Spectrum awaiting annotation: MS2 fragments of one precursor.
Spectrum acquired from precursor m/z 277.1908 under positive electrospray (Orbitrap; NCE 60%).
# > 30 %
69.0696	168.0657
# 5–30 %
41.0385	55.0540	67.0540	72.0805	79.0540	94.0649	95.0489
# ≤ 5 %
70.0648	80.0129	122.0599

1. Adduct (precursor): [M+H]+
2. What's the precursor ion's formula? C16H25N2O2+
3. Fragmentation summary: 69.0696 C5H9+, 55.0540 C4H7+, 41.0385 C3H5+
4. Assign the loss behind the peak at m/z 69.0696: C11H16N2O2
5. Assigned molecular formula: C16H24N2O2
6. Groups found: amide
7. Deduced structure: C1(CNC(=O)c2noc3c2CCCC3)CCCCC1C
